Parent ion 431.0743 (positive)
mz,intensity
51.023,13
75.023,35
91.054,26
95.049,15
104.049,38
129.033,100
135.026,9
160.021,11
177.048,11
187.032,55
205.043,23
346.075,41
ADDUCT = [M+H]+
CANDIDATE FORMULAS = C21H14N6OS2 (-0.1 ppm), C12H12ClFN10O5 (+1.3 ppm), C15H21F2O8PS (+1.7 ppm); 170 CHNOPSFCl formulas within 5 ppm
FORMULA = C21H14N6OS2
FRAGMENTS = 346.075 C18H12N5OS+; 160.021 C9H6NS+; 75.023 C6H3+
GROUPS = benzene ring, pyrazole, thiazole
SMILES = O=c1c(N=Nc2nccs2)c(-c2ccccc2)[nH]n1-c1nc(-c2ccccc2)cs1
NAME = BTSA1
INSTRUMENT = Orbitrap ID-X, MSn scans merged into one pseudo-MS2
COLLISION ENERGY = NCE 20/30/40/60 merged
